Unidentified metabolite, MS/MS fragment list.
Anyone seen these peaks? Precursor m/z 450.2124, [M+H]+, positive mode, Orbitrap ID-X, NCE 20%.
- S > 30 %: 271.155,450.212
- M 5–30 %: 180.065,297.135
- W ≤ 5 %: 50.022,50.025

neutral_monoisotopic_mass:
449.2063
Annotate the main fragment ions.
297.135 C16H17N4O2+, 271.155 C15H19N4O+, 180.065 C9H10NO3+
Neutral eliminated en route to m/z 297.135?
C8H11NO2
Which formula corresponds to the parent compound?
C24H27N5O4
Unsaturation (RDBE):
14
Functional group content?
methoxy; urea; benzene ring; piperazine
Structural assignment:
c1c(NC(=O)N2CCN(c3ccc(-c4ccc(OC)cc4)nn3)CC2)cc(OC)cc1OC
